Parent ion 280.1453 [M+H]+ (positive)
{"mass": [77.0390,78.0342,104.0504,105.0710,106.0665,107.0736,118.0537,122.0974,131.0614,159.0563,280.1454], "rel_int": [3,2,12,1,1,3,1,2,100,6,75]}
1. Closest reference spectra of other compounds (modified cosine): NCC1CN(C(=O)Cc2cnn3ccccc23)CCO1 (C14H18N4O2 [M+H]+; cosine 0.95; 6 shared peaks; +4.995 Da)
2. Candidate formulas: C17H17N3O (+3.1 ppm), C7H18FN9S (-3.5 ppm), C9H21N5O3S (+5.4 ppm), C12H17F4N3 (+7.7 ppm); 15 CHNOPSFCl formulas within 10 ppm
3. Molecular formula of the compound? C17H17N3O
4. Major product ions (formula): 159.0563 C9H7N2O+; 131.0614 C8H7N2+; 104.0504 C7H6N+
5. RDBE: 11
6. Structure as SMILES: c1(CC(=O)Nc2cc(C)ccc2C)c[nH]c2ncccc12
7. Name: N-(2,5-dimethylphenyl)-2-{1H-pyrrolo[2,3-b]pyridin-3-yl}acetamide
8. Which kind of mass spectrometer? Bruker timsTOF Pro 2
9. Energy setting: stepped 20/40/60 eV
10. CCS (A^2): 174.2
